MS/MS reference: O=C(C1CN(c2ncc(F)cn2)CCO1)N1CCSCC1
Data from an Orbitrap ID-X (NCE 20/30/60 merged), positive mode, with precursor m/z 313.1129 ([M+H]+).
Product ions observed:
104.053 (11) <C4H10NS+>
114.046 (3) <C4H5FN3+>
126.046 (43) <C5H5FN3+>
138.046 (3) <C6H5FN3+>
154.077 (42) <C7H9FN3+>
164.062 (15) <C8H7FN3+>
182.072 (100) <C8H9FN3O+>
210.067 (2) <C9H9FN3O2+>
313.113 (83) <C13H18FN4O2S+>
